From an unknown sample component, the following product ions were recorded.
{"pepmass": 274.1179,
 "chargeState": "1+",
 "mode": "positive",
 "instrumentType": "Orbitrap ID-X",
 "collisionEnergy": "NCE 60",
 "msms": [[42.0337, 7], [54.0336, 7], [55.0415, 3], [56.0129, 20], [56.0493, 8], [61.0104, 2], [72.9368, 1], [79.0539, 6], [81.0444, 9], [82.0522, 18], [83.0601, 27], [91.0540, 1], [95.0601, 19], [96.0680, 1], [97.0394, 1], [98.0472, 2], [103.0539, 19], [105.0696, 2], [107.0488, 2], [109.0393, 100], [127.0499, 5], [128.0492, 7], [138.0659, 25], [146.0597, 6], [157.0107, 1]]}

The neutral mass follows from [M+H]+ as 274.1179 - 1.0073 = 273.1106 Da.
There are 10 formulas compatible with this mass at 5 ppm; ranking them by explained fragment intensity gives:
C8H16N7O2P +1.2 ppm, 98%
C14H15N3O3 -2.6 ppm, 98%
C9H16ClN7O +0.5 ppm, 92%
C12H17F2N3S -1.8 ppm, 43%
Result: C14H15N3O3 (-2.6 ppm, RDBE 9). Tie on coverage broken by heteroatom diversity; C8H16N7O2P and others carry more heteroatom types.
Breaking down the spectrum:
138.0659 C6H8N3O+, loss of C8H8O2
109.0393 C5H5N2O+, loss of C9H11NO2
103.0539 C8H7+, loss of C6H9N3O3
83.0601 C4H7N2+, loss of C10H9NO3
82.0522 C4H6N2+, loss of C10H10NO3
81.0444 C4H5N2+, loss of C10H11NO3
56.0129 C2H2NO+, loss of C12H14N2O2
Formula C14H15N3O3 - structure Cn1nccc1C(=O)NCC(C(=O)O)c1ccccc1.
